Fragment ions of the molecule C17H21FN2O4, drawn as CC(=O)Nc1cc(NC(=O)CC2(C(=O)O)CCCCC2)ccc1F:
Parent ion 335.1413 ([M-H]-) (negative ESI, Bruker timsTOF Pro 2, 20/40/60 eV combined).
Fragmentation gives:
strong (>30%): 167.0651 335.1411 125.0522 317.1306
medium (5-30%): 147.0562 104.0375 275.1195 291.1510 271.1452
weak (<5%): 297.1240 132.0332 105.0453
CCS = 181.7
